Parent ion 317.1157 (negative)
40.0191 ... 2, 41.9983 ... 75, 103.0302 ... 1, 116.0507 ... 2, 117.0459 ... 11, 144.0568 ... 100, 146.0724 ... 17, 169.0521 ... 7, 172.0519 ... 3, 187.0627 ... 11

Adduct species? [M-H]-. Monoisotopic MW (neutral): 318.1229. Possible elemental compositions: C17H14N6O (+0.2 ppm), C9H16ClFN10 (-0.7 ppm), C17H22N2S2 (+1.7 ppm), C8H23ClN6O3S (-3.5 ppm), C15H19N4O2P (-5.0 ppm); 31 CHNOPSFCl formulas within 5 ppm. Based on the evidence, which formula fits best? C17H14N6O. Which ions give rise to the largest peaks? 187.0627 C9H7N4O-; 169.0521 C9H5N4-; 146.0724 C8H8N3-; 144.0568 C8H6N3-; 117.0459 C7H5N2-; 41.9983 CNO-. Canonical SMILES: O=C(NCc1nc2ccccc2[nH]1)c1cc(-c2ccncc2)n[nH]1. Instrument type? Orbitrap ID-X. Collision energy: NCE 60%.
